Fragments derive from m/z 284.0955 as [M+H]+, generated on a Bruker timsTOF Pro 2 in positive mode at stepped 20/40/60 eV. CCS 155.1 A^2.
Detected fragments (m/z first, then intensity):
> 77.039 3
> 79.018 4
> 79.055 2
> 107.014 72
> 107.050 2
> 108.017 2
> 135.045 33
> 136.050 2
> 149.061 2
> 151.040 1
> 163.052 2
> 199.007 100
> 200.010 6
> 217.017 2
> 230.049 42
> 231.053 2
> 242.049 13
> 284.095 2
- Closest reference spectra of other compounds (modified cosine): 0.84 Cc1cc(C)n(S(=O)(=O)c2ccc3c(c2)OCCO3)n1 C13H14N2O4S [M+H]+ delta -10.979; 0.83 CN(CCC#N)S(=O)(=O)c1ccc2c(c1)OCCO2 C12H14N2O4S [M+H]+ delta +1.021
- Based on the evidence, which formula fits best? C13H17NO4S
- Peak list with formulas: 242.049 C10H12NO4S+; 230.049 C9H12NO4S+; 199.007 C8H7O4S+; 135.045 C8H7O2+; 107.014 C6H3O2+
- Neutral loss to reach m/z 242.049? C3H6
- Marker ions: 77.039 = phenyl
- Functional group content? sulfonamide, benzene ring
- Best-matching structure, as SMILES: CN(C1CCC1)S(=O)(=O)c1cccc2c1OCCO2
- Putative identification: N-cyclobutyl-N-methyl-2,3-dihydro-1,4-benzodioxine-5-sulfonamide
